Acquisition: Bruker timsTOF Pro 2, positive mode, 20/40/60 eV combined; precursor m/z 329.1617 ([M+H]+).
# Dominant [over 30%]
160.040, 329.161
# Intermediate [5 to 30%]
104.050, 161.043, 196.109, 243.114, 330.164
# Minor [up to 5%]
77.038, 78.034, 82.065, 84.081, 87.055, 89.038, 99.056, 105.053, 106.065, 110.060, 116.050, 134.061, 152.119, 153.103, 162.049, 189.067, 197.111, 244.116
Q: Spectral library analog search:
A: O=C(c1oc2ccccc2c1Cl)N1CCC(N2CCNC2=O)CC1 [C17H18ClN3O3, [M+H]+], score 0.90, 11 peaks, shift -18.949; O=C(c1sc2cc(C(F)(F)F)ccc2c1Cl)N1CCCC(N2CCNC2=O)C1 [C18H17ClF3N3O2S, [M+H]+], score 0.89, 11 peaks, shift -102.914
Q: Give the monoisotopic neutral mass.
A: 328.1535
Q: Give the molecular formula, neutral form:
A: C17H20N4O3
Q: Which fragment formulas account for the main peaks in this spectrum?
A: 243.114 C14H15N2O2+, 196.109 C9H14N3O2+, 160.040 C9H6NO2+, 104.050 C7H6N+, 99.056 C4H7N2O+
Q: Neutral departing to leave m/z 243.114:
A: C3H6N2O
Q: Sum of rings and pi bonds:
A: 10
Q: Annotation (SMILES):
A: Cc1ccc2oc(C(=O)N3CCCC(N4CCNC4=O)C3)cc2n1
